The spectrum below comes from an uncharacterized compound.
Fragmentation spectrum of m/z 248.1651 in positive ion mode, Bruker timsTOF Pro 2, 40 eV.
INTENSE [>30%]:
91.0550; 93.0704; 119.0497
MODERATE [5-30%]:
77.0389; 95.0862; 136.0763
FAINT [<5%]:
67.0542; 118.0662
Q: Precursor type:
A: [M+H]+
Q: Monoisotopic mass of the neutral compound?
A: 247.1572
Q: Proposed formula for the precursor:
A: C15H22NO2+
Q: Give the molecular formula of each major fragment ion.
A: 119.0497 C8H7O+, 93.0704 C7H9+, 91.0550 C7H7+
Q: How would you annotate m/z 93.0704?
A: C7H9+
Q: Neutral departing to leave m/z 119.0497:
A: C7H15NO
Q: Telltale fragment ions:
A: 77.0389 = phenyl
Q: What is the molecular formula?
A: C15H21NO2
Q: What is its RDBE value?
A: 6
Q: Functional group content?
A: amide; alcohol; benzene ring
Q: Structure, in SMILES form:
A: Cc1ccc(C(=O)NC2CCC(CO)CC2)cc1
Q: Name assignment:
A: N-[4-(hydroxymethyl)cyclohexyl]-4-methylbenzamide
